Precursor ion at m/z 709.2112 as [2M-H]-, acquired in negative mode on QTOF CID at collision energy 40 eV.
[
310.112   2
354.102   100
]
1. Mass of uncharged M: 355.1090
2. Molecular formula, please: C16H21NO6S
3. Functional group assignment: carboxylic acid; amide; sulfone; pyrrolidine; furan
4. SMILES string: c1(C(=O)N2C(C(=O)O)CC3CCCCC32)ccc(CS(C)(=O)=O)o1
